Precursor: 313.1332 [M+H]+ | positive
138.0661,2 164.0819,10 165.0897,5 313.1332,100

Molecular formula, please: C13H20N4O3S. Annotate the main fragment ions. 165.0897 C8H11N3O+, 164.0819 C8H10N3O+. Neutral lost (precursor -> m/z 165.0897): C5H10NO2S. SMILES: COc1ccnc(N2CC(CN(C)S(=O)(=O)C3CC3)C2)n1. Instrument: Orbitrap ID-X. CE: NCE 20%.
